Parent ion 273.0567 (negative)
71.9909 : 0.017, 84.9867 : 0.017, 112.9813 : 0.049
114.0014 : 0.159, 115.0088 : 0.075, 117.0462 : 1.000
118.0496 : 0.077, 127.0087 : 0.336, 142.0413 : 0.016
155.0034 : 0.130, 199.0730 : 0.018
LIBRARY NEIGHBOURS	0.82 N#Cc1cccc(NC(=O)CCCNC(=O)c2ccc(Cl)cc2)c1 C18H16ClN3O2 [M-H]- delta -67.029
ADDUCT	[M-H]-
NEUTRAL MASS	274.0637
FORMULA	C11H10N6OS
FRAGMENTS	155.0034 C4H3N4OS-; 127.0087 C3H3N4S-; 117.0462 C7H5N2-; 115.0088 C2H3N4S-
SMILES	N#Cc1ccc(NC(=O)CSc2nnc(N)[nH]2)cc1
INSTRUMENT	Bruker timsTOF Pro 2
COLLISION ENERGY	40 eV
CCS	160.1
